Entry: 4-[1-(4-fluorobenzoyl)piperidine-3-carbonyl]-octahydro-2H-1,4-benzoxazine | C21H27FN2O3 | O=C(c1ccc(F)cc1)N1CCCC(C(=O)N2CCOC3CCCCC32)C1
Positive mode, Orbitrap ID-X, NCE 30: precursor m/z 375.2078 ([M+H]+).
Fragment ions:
5–30 %:
206.0976 142.1226
> 30 %:
234.0926 123.0240
